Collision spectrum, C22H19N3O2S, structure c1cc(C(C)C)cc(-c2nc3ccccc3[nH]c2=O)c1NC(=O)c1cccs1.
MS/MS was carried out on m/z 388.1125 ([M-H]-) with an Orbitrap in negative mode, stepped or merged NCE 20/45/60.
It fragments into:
strong (>30%): 388.1108 [C22H18N3O2S-] 82.9960 [C4H3S-]
medium (5-30%): 260.1185 [C17H14N3-] 41.9983 [CNO-] 244.0873 [C16H10N3-]
weak (<5%): 126.0017 [C5H4NOS-] 342.1056 [C21H16N3S-] 108.9752 [C5HOS-] 245.0952
